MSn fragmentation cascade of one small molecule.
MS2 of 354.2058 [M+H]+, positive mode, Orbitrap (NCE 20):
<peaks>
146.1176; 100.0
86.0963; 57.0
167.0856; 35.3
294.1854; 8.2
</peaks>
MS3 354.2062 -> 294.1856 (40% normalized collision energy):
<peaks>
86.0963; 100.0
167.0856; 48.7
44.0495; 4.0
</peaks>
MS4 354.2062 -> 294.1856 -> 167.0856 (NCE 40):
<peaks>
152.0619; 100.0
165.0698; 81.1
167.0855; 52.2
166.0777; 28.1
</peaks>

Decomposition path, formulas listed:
C22H28NO3+ -(C2H4O2)-> C20H24NO+ -(C7H13NO)-> C13H11+
Question: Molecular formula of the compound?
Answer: C22H27NO3
Question: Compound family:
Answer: Carboxylic acids and derivatives / Amino acids, peptides, and analogues
Question: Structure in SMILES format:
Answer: COC(=O)C(CC(C)C)NC(=O)CC(c1ccccc1)c1ccccc1
